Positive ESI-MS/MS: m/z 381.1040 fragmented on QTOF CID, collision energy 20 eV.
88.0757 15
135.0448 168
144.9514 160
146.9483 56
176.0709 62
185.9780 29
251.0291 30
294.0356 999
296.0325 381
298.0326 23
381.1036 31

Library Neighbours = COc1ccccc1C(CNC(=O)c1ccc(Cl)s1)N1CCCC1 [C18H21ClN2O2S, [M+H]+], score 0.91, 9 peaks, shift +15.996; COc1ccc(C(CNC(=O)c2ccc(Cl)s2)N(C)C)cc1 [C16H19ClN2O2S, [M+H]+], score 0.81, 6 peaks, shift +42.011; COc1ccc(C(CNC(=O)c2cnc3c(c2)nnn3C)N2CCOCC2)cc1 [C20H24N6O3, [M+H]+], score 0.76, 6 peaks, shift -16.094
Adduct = [M+H]+
Formula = C18H21ClN2O3S
Precursor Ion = C18H22ClN2O3S+
Fragments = 294.0356 C14H13ClNO2S+, 176.0709 C10H10NO2+, 144.9514 C5H2ClOS+
Name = 5-chloro-N-[2-(4-methoxyphenyl)-2-(morpholin-4-yl)ethyl]thiophene-2-carboxamide
Smiles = COc1ccc(C(CNC(=O)c2ccc(Cl)s2)N2CCOCC2)cc1
